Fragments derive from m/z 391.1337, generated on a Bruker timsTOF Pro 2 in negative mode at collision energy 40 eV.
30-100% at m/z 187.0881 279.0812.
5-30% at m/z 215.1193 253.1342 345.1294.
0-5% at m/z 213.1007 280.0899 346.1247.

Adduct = [M+HCOO]-
Neutral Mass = 346.1351
Candidate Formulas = C8H18ClF3N10 (-0.5 ppm), C18H22N2O3S (+1.1 ppm), C14H26F3O2PS (+3.4 ppm), C15H26N2O3S2 (-8.6 ppm); 77 CHNOPSFCl formulas within 10 ppm
Formula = C18H22N2O3S
Fragments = 345.1294 C18H21N2O3S-, 279.0812 C13H15N2O3S-, 253.1342 C16H17N2O-, 215.1193 C13H15N2O-, 187.0881 C11H11N2O-
Rdbe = 9
Smiles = Cc1ccc(NC(=O)C2CC3C=CC2C3)cc1N1CCCS1(=O)=O
